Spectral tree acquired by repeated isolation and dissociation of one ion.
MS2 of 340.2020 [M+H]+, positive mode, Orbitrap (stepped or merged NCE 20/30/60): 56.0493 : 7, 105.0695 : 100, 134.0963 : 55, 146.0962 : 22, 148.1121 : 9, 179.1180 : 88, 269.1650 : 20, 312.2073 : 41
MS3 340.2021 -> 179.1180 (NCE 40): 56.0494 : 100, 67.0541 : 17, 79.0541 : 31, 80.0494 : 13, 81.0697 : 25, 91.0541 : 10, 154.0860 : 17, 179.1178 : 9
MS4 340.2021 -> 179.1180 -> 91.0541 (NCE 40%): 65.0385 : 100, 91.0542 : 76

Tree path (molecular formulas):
C20H26N3O2+ -(C10H11NO)-> C10H15N2O+ -(C3H8N2O)-> C7H7+
formula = C20H25N3O2
smiles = O=C1NCCCN(Cc2noc3c2CCCC3)C1Cc1ccccc1
